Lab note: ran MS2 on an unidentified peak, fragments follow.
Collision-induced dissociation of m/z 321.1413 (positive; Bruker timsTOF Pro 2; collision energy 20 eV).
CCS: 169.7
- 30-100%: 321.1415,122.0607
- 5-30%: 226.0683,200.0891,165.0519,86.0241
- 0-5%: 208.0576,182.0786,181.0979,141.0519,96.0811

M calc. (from [M+H]+): 321.1413 - 1.0073 = 320.1340 Da
Of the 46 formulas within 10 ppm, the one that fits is C17H18F2N2O2 (+1.2 ppm, RDBE 9).
Explaining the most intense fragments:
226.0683 C11H10F2NO2+, loss of C6H9N
200.0891 C10H12F2NO+, loss of C7H7NO
182.0786 C10H10F2N+, loss of C7H9NO2
165.0519 C10H7F2+, loss of C7H12N2O2
141.0519 C8H7F2+, loss of C9H12N2O2
86.0241 C3H4NO2+, loss of C14H15F2N
Our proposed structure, Cc1cc(C)c(C(=O)N2CC(O)CC2c2ccc(F)c(F)c2)[nH]1, matches the formula C17H18F2N2O2.
